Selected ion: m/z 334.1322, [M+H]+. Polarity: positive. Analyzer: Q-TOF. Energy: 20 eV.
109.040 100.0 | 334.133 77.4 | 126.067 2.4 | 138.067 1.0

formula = C17H20ClN3O2
groups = amide; benzene ring; pyrazole; aryl chloride
smiles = Cn1cc(C(=O)NCC2(c3ccccc3Cl)CCOCC2)cn1
